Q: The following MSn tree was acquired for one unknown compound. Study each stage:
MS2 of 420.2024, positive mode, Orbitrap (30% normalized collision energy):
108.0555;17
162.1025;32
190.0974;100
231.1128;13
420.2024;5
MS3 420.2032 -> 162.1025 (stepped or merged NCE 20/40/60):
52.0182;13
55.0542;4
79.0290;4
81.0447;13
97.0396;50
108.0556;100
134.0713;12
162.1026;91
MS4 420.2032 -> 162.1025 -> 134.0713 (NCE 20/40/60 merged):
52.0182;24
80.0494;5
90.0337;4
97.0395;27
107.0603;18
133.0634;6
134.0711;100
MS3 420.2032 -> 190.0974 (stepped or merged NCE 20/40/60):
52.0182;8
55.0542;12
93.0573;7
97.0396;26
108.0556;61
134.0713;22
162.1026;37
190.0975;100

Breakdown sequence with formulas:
C23H26N5O3+ -(C14H14N2O3)-> C9H12N3+ -(C2H4)-> C7H8N3+
C23H26N5O3+ -(C13H14N2O2)-> C10H12N3O+
{"adduct": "[M+H]+", "formula": "C23H25N5O3", "smiles": "COc1cc(OC)cc(-c2cccc(NC(=O)C3CCN(c4cnccn4)CC3)n2)c1"}
